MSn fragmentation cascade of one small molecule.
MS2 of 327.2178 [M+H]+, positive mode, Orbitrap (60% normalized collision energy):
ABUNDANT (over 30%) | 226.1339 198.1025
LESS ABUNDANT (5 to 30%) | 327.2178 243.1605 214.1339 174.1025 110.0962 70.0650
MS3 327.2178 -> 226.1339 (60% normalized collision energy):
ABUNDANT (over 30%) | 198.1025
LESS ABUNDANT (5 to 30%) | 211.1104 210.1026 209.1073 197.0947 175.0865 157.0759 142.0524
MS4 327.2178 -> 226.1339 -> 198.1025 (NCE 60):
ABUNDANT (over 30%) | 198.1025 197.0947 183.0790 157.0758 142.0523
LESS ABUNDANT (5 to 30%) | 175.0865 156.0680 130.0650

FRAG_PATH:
C19H27N4O+ -(C5H11NO)-> C14H16N3+ -(C2H4)-> C12H12N3+
Formula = C19H26N4O
Smiles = c1cc2c(C)cc(C)nc2nc1NC1CCN(C2CCOCC2)C1
